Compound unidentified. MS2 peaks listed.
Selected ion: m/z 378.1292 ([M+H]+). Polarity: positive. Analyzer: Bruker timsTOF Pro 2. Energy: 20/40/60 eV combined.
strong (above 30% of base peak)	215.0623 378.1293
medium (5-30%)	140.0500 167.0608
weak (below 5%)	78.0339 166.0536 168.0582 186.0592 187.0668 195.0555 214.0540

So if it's [M+H]+, the molecule itself is 378.1292 - 1.0073 = 377.1219 Da.
Within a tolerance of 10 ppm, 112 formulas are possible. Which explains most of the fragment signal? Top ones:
C18H18ClF2N5 +0.1 ppm, 100%
C16H14F3N7O +1.9 ppm, 100%
C18H20FN3O3S +2.6 ppm, 100%
C14H19N9S2 +3.8 ppm, 100%
Coverage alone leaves C18H20FN3O3S and C14H19N9S2 tied. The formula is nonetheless C18H20FN3O3S (+2.6 ppm, RDBE 10).
Subformula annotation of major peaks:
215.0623 C12H8FN2O+, loss of C6H13NO2S
195.0555 C12H7N2O+, loss of C6H14FNO2S
167.0608 C11H7N2+, loss of C7H14FNO3S
78.0339 C5H4N+, loss of C13H17FN2O3S
Structural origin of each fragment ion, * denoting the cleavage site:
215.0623 *C(=O)c1cccnc1Nc1ccccc1F
195.0555 *C(=O)c1cccnc1Nc1ccccc1*
167.0608 *c1ccccc1Nc1ncccc1*
78.0339 *c1cccnc1*
Formula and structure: C18H20FN3O3S; c1ccc(F)c(Nc2ncccc2C(=O)N2CCS(=O)(=O)C(C)(C)C2)c1
